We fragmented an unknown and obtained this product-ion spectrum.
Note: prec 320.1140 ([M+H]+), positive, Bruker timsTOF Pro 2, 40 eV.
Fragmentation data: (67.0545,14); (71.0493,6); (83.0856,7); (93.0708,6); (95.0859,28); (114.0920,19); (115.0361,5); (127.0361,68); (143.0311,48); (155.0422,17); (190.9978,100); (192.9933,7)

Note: [M+H]+ assumed; M = 320.1140 - 1.0073 = 319.1067 Da.
Accurate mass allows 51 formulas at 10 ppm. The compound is C14H19F2NO3S (+4.2 ppm, 5 rings plus double bonds).
Breaking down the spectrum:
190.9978 C7H5F2O2S+, loss of C7H15NO
127.0361 C7H5F2+, loss of C7H15NO3S
114.0920 C6H12NO+, loss of C8H8F2O2S
95.0859 C7H11+, loss of C7H9F2NO3S
83.0856 C6H11+, loss of C8H9F2NO3S
71.0493 C4H7O+, loss of C10H13F2NO2S
67.0545 C5H7+, loss of C9H13F2NO3S
Substructure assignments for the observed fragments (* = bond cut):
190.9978 *S(=O)(=O)c1cc(F)c(C)cc1F
127.0361 *c1cc(F)c(C)cc1F
114.0920 *NC(*)CC1CCOC1
71.0493 *C1CCOC1
These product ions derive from Cc1cc(F)c(S(=O)(=O)NC(C)CC2CCOC2)cc1F, molecular formula C14H19F2NO3S.
